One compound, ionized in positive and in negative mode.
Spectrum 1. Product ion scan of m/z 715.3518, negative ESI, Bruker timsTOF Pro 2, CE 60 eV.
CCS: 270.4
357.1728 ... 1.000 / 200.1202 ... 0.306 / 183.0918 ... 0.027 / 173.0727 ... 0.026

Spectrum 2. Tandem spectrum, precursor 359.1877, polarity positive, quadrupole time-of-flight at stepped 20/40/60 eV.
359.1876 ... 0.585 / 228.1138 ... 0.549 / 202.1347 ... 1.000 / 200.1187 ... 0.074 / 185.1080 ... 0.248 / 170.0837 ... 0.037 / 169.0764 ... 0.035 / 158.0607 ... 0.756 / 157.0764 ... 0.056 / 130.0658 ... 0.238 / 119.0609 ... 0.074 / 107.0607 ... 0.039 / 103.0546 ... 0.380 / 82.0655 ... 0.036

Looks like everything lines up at 358.1795 from 715.3518 as [2M-H]-, 358.1804 from 359.1877 as [M+H]+ neutral.
formula	C22H22N4O
fragments	from the [2M-H]- precursor, 357.1728 C22H21N4O-; 200.1202 C12H14N3-
smiles	Cc1ccc2cc(C(=O)N3CCC(c4nc5ccccc5[nH]4)CC3)[nH]c2c1
